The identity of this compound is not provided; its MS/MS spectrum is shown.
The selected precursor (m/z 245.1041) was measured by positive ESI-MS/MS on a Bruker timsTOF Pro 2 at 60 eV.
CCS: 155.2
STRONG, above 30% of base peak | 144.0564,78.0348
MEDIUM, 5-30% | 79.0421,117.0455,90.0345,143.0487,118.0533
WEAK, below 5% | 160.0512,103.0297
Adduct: [M+H]+
Neutral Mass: 244.0960
Precursor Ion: C12H13N4O2+
Formula: C12H12N4O2
Groups: methoxy, pyridine, imidazole
Smiles: COC(C)c1nc(-c2cnc3ccccn23)no1
Name: 3-{imidazo[1,2-a]pyridin-3-yl}-5-(1-methoxyethyl)-1,2,4-oxadiazole
